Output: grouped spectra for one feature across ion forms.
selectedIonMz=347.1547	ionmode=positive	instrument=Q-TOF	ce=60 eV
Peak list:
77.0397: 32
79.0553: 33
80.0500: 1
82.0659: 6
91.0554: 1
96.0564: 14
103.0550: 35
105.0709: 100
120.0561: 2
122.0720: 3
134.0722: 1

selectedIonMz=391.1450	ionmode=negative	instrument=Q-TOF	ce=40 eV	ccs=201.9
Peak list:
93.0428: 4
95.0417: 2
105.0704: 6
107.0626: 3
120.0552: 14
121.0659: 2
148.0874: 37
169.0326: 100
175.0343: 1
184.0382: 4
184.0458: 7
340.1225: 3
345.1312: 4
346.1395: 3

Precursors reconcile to 346.1474 from 347.1547 as [M+H]+; 346.1468 from 391.1450 as [M+HCOO]-.
1. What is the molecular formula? C17H22N4O2S
2. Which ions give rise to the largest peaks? from the [M+H]+ precursor, 105.0709 C8H9+; 103.0550 C8H7+; 96.0564 C4H6N3+; 79.0553 C6H7+; 77.0397 C6H5+
3. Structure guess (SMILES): CCc1ccccc1S(=O)(=O)N1CCC(Nc2cccnn2)CC1
